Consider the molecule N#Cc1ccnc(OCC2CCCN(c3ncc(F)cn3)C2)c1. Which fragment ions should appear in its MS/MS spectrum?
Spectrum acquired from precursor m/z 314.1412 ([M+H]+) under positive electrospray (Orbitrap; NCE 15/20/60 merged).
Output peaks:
low abundance [up to 5%] at m/z 79.0538 [C6H7+] / 81.0694 [C6H9+] / 98.0396 / 113.0504 / 114.0458 [C4H5FN3+] / 152.0613 [C7H7FN3+] / 166.0771 [C8H9FN3+].
less abundant [5 to 30%] at m/z 126.0457 [C5H5FN3+] / 314.1415 [C16H17FN5O+].
abundant [over 30%] at m/z 140.0615 [C6H7FN3+] / 194.1088 [C10H13FN3+].
